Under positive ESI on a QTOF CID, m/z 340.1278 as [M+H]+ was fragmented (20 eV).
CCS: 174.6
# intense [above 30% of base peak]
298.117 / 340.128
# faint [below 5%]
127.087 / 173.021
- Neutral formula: C16H16F3N3O2
- MS2 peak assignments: 298.117 C14H15F3N3O+
- What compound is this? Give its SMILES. CC(=O)N1CCCC(c2noc(-c3ccc(F)c(C(F)F)c3)n2)C1
- What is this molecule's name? 1-(3-{5-[3-(difluoromethyl)-4-fluorophenyl]-1,2,4-oxadiazol-3-yl}piperidin-1-yl)ethan-1-one
